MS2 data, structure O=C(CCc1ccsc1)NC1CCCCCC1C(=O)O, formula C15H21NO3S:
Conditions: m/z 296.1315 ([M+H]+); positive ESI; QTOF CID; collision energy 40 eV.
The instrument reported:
MINOR (up to 5%): 97.101 [C7H13+]; 81.070 [C6H9+] | MODERATE (5 to 30%): 111.027 [C6H7S+]; 67.055 [C5H7+]; 93.071 [C7H9+] | MAJOR (over 30%): 95.086 [C7H11+]; 123.081 [C8H11O+]; 140.108 [C8H14NO+]; 97.011 [C5H5S+]
